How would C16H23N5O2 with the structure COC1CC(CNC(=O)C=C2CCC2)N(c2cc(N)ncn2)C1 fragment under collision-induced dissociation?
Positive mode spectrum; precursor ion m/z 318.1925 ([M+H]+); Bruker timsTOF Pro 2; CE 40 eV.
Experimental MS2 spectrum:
95.049   28
111.067   5
135.067   10
166.085   6
175.099   28
180.114   18
207.125   100
224.152   31
